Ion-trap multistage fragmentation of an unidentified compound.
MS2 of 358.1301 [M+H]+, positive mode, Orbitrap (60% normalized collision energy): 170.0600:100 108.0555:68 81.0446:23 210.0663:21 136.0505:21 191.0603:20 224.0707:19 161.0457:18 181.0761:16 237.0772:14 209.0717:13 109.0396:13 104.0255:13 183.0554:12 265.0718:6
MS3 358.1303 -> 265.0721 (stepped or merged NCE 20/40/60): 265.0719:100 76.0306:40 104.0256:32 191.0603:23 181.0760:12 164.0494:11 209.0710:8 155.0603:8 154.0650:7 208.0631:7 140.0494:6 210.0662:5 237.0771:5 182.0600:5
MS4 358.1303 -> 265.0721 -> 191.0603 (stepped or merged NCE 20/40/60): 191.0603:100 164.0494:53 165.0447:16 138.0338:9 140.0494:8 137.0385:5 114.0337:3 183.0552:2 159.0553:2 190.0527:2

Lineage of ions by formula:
C20H16N5O2+ -(C6H7N)-> C14H9N4O2+ -(CH2N2O2)-> C13H7N2+
Chemical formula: C20H15N5O2. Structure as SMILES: O=C(Nc1ccccc1)c1cccc(C(=O)Nc2ccc3nncn3c2)c1.
